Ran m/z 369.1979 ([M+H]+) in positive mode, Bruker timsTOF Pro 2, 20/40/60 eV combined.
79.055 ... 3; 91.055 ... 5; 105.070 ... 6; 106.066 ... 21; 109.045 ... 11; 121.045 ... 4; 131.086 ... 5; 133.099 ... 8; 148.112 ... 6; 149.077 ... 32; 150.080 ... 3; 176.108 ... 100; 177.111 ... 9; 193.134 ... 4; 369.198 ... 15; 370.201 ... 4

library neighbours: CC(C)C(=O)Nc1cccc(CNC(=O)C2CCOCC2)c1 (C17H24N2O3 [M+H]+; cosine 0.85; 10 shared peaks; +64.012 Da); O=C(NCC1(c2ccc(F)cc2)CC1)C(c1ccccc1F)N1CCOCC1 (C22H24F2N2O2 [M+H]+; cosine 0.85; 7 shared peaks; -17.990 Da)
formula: C22H25FN2O2
fragments: 149.077 C10H10F+, 148.112 C10H14N+, 109.045 C7H6F+, 106.066 C7H8N+, 91.055 C7H7+
diagnostic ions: 109.045 = fluorobenzyl; 91.055 = benzyl/tropylium
groups: amide; benzene ring; aryl fluoride
smiles: CC(C)C(=O)Nc1cccc(CNC(=O)C2(c3cccc(F)c3)CCC2)c1
name: 1-(3-fluorophenyl)-N-{[3-(2-methylpropanamido)phenyl]methyl}cyclobutane-1-carboxamide
